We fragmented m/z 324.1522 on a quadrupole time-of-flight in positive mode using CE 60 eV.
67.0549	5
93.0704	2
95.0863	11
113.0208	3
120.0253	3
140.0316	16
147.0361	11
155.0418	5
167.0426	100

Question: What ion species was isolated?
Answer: [M+H]+
Question: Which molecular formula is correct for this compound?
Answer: C16H19F2N3O2
Question: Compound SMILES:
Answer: C1CCCC(C(O)C(=O)NCc2nc3c(F)c(F)ccc3[nH]2)C1
